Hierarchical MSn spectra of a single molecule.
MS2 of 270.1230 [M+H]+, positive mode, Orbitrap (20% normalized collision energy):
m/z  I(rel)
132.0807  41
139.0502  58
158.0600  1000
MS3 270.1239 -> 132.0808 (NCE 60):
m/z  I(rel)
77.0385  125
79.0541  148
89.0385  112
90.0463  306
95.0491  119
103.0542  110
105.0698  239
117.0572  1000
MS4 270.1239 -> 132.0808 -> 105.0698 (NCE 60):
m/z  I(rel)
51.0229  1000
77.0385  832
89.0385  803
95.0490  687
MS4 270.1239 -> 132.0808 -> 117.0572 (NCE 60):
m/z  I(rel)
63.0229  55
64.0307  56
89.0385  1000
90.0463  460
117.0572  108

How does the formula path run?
C15H16N3O2+ -(C6H6N2O2)-> C9H10N+ -(CHN)-> C8H9+
C15H16N3O2+ -(C6H6N2O2)-> C9H10N+ -(CH3)-> C8H7N+
FORMULA: C15H15N3O2
SMILES: Cc1ccc2[nH]c(C(=O)NCc3cc(C)on3)cc2c1
